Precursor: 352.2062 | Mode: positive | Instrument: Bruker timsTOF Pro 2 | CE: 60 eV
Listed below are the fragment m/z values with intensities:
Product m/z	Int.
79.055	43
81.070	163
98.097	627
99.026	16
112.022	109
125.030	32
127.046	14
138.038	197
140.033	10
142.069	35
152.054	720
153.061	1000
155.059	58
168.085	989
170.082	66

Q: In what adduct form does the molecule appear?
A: [M+H]+
Q: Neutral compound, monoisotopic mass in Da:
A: 351.1980
Q: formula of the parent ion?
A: C18H30N3O2S+
Q: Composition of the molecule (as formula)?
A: C18H29N3O2S
Q: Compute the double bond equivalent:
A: 6
Q: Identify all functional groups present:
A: amide, thiazole
Q: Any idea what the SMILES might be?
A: CC(=O)NC(CC1CCC1)C(=O)NC(C)c1nc(C(C)(C)C)cs1
